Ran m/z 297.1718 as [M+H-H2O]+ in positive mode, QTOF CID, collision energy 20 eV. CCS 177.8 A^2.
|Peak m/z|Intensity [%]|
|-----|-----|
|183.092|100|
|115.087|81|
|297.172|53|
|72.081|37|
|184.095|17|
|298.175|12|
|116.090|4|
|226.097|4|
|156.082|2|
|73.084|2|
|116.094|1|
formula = C17H22N4O2
smiles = CC(NC(=O)NCC(C)(C)O)c1ccc(-c2cncnc2)cc1
